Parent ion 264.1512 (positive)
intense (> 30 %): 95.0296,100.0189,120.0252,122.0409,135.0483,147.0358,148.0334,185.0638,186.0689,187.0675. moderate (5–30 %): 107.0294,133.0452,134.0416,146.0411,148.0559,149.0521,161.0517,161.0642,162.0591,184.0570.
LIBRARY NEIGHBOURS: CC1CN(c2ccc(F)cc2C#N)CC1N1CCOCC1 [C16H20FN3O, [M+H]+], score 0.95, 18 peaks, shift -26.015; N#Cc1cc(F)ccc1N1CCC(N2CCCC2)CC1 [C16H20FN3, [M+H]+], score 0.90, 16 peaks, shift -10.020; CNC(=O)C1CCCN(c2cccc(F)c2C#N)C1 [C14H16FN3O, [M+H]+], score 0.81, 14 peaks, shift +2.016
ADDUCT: [M+H]+
NEUTRAL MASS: 263.1434
FORMULA: C14H18FN3O
PRECURSOR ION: C14H19FN3O+
FRAGMENTS: 187.0675 C11H8FN2+; 185.0638 C12H8FN+; 147.0358 C8H4FN2+; 135.0483 C8H6FN+; 120.0252 C7H3FN+
SMILES: N#Cc1cc(F)ccc1N1CCC(NCCO)CC1
INSTRUMENT: Bruker timsTOF Pro 2
COLLISION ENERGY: 60 eV
CCS: 156.6
